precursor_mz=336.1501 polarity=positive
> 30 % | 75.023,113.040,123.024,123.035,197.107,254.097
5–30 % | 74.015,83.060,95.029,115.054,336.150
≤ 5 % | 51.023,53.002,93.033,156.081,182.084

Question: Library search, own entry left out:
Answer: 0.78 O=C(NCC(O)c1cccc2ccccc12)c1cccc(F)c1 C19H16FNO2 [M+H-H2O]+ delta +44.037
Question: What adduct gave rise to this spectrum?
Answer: [M+H]+
Question: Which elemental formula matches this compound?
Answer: C20H18FN3O
Question: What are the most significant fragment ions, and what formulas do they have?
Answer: 254.097 C16H13FNO+, 197.107 C13H13N2+, 123.024 C7H4FO+, 83.060 C4H7N2+, 75.023 C6H3+
Question: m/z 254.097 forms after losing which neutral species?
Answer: C4H6N2
Question: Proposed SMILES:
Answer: Cn1cc(C2CN(C(=O)c3ccccc3F)Cc3ccccc32)cn1
Question: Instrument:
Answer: Orbitrap ID-X, MSn scans merged into one pseudo-MS2
Question: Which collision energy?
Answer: merged NCE 20/30/40/60
